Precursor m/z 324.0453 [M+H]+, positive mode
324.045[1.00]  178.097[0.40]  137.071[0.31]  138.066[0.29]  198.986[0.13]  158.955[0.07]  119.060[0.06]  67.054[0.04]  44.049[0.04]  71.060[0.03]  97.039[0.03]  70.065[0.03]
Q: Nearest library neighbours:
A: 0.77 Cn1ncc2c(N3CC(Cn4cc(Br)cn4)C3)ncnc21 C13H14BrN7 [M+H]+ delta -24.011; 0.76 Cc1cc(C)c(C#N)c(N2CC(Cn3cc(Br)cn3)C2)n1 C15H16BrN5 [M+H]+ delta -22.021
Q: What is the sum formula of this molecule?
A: C12H14BrN5O
Q: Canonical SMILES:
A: COc1cc(N2CC(Cn3cc(Br)cn3)C2)ncn1
Q: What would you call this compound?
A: 4-{3-[(4-bromo-1H-pyrazol-1-yl)methyl]azetidin-1-yl}-6-methoxypyrimidine
Q: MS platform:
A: Orbitrap ID-X
Q: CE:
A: stepped or merged NCE 20/45/60
